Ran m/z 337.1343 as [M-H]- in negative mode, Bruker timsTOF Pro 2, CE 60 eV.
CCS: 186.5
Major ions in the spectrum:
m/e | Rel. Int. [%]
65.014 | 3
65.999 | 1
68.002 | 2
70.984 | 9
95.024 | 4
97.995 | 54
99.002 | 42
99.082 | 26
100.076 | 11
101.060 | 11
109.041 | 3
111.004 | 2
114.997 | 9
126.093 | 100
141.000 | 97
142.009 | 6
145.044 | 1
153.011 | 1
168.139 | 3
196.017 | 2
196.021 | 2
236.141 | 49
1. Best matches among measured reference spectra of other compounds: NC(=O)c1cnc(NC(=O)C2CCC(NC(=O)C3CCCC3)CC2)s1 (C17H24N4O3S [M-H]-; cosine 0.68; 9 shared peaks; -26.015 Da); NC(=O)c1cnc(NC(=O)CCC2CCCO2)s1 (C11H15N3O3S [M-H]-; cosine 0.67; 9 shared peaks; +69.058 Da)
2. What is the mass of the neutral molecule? 338.1413
3. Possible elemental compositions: C15H22N4O3S (+0.9 ppm), C8H22F3N6O3P (-8.1 ppm), C11H24ClN6O2P (+8.5 ppm), C11H18N10OS (+8.9 ppm); 53 CHNOPSFCl formulas within 10 ppm
4. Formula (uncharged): C15H22N4O3S
5. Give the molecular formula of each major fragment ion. 168.139 C10H18NO-, 142.009 C4H4N3OS-, 126.093 C7H12NO-, 100.076 C5H10NO-, 99.082 C6H11O-, 99.002 C3H3N2S-, 97.995 C3H2N2S-
6. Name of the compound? N-(5-carbamoyl-1,3-thiazol-2-yl)-1-(2,2-dimethylpropanoyl)piperidine-3-carboxamide
7. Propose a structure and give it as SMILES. CC(C)(C)C(=O)N1CCCC(C(=O)Nc2ncc(C(N)=O)s2)C1
